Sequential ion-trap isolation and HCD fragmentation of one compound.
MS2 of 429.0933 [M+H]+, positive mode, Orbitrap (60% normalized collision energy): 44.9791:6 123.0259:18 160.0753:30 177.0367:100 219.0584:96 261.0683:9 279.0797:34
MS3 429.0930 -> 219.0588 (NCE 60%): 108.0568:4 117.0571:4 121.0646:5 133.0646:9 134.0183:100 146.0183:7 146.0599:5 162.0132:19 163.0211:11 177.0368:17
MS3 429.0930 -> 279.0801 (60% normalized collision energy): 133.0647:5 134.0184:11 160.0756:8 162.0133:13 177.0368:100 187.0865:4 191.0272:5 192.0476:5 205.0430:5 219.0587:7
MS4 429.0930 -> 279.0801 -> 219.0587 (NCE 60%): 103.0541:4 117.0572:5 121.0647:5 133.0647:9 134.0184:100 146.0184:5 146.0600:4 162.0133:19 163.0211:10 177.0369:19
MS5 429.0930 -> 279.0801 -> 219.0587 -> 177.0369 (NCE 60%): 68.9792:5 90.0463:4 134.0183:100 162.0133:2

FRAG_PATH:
C21H21N2O4S2+ -(C10H10O3S)-> C11H11N2OS+
C21H21N2O4S2+ -(C8H6OS)-> C13H15N2O3S+ -(C2H4O2)-> C11H11N2OS+ -(CH2N2)-> C10H9OS+
formula: C21H20N2O4S2
smiles: COc1ccc(-c2nc(NC(=O)CSc3ccccc3)sc2CCC(=O)O)cc1
